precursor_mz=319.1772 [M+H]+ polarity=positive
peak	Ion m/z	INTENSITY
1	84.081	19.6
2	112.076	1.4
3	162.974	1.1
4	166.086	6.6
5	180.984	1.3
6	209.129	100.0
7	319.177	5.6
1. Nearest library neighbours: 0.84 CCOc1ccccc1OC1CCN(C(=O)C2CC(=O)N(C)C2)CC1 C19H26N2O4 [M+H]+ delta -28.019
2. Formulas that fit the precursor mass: C9H22N10OS (+0.1 ppm), C13H23FN4O4 (-1.3 ppm), C16H22N4O3 (+2.3 ppm), C15H27ClN2O3 (-3.4 ppm); 13 CHNOPSFCl formulas within 5 ppm
3. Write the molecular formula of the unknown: C16H22N4O3
4. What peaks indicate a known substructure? 84.081 = tetrahydropyridinium (piperidine type)
5. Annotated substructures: amide; lactam; piperidine
6. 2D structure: C1CCC(Oc2ccc(C)nn2)CN1C(=O)C1CC(=O)N(C)C1
7. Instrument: Orbitrap ID-X
8. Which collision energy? NCE 20
